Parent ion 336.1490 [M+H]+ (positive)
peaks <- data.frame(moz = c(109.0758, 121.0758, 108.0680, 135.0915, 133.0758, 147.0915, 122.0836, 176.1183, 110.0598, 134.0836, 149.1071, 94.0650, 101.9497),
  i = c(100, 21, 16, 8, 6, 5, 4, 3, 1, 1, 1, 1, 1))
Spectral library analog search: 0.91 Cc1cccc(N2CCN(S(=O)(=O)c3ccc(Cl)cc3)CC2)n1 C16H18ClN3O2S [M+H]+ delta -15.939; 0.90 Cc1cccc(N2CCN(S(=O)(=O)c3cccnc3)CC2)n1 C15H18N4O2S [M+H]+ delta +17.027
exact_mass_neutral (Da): 335.1416
What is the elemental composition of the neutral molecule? C15H21N5O2S
Give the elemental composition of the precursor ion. C15H22N5O2S+
Interpreted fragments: 135.0915 C8H11N2+, 133.0758 C8H9N2+, 121.0758 C7H9N2+, 109.0758 C6H9N2+, 108.0680 C6H8N2+
SMILES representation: Cc1ccnc(N2CCN(S(=O)(=O)c3c(C)cnn3C)CC2)c1
Instrument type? Orbitrap ID-X
Which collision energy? NCE 45
